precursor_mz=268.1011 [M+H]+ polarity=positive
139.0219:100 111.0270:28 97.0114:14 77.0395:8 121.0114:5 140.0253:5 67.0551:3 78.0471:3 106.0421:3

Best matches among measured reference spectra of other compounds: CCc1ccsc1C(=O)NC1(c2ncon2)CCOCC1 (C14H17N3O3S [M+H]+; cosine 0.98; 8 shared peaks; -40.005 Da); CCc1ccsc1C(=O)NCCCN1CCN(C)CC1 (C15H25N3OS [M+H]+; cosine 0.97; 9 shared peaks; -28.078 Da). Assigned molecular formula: C13H17NO3S. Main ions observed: 139.0219 C7H7OS+, 121.0114 C7H5S+, 111.0270 C6H7S+, 97.0114 C5H5S+, 77.0395 C6H5+. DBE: 6. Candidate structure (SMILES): CCc1ccsc1C(=O)N1CCC(C(=O)O)CC1. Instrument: Bruker timsTOF Pro 2. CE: 40 eV.
